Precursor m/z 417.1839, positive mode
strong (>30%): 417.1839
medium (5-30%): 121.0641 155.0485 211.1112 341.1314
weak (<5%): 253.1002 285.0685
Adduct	[M+H]+
Neutral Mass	416.1770
Formula	C22H28N2O4S
Precursor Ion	C22H29N2O4S+
Fragments	341.1314 C19H21N2O2S+, 285.0685 C15H13N2O2S+
Smiles	COCCOC(=O)C1=C(C)N=C2SC(C)C(=O)N2C1c1ccc(C(C)(C)C)cc1
Instrument	Orbitrap ID-X
Collision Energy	NCE 20%
